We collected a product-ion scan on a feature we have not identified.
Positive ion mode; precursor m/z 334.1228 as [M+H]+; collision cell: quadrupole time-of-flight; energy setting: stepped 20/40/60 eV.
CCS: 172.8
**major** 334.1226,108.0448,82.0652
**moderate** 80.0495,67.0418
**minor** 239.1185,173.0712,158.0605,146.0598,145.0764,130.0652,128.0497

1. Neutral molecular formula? C16H19N3O3S
2. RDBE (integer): 9
3. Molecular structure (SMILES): Cn1cccc1C(=O)Nc1cccc2c1CCN(S(C)(=O)=O)C2
